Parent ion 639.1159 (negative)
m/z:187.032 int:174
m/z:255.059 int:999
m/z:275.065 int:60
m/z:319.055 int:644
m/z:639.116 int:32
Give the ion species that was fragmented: [2M-H]-. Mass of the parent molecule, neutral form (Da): 320.0620. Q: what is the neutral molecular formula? C12H11F3N2O5. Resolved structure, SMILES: N1(CC(F)(F)F)CCC(NC(=O)c2ccc(C(=O)O)o2)C1=O. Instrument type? Bruker timsTOF Pro 2. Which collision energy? 20/40/60 eV combined. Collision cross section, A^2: 248.2.
